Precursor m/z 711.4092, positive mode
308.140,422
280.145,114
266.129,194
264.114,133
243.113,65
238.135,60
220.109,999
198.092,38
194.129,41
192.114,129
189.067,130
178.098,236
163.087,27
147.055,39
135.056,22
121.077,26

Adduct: [2M+H]+
Formula: C19H25N5O2
Groups: amide, lactam, primary amine, benzene ring, pyrazole
Smiles: Cc1cc(CN)cc(NC(=O)C2CCC(=O)N(C)C2c2cnn(C)c2)c1
Name: N-[3-(aminomethyl)-5-methylphenyl]-1-methyl-2-(1-methyl-1H-pyrazol-4-yl)-6-oxopiperidine-3-carboxamide
Instrument: Bruker timsTOF Pro 2
Collision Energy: 60 eV
Ccs: 267.6
